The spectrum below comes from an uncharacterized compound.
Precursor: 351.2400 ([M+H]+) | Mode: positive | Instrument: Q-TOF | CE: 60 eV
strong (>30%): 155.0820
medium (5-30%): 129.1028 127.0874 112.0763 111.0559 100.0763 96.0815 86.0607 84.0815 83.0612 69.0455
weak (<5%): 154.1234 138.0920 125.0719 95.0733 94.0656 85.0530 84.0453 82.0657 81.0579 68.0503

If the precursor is [M+H]+, then M = 351.2400 - 1.0073 = 350.2327 Da.
Entry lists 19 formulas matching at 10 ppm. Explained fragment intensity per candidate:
C18H30N4O3 +2.7 ppm, 100%
C13H31ClN8O +5.1 ppm, 91%
C12H31N8O2P +5.6 ppm, 100%
C11H27FN10O2 +7.1 ppm, 100%
Parsimony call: C18H30N4O3 (+2.7 ppm, RDBE 6) beats C12H31N8O2P, which covers the fragments equally but needs more heteroatom kinds.
Peak-by-peak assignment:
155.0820 C7H11N2O2+, loss of C11H20N2O
129.1028 C6H13N2O+, loss of C12H18N2O2
127.0874 C6H11N2O+, loss of C12H20N2O2
112.0763 C6H10NO+, loss of C12H21N3O2
111.0559 C5H7N2O+, loss of C13H24N2O2
100.0763 C5H10NO+, loss of C13H21N3O2; methylene-morpholinium
86.0607 C4H8NO+, loss of C14H23N3O2
84.0815 C5H10N+, loss of C13H21N3O3
83.0612 C4H7N2+, loss of C14H24N2O3
Structural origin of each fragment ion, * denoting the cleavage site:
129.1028 *NC(=O)N1CC(*)CC1C
127.0874 *NC(=O)N1CC(*)CC1C
100.0763 *C(*)N1CCOCC1
86.0607 *N1CCOCC1
So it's Cc1noc(C)c1C(C)CNC(=O)N1CC(N2CCOCC2)CC1C, which fits C18H30N4O3.
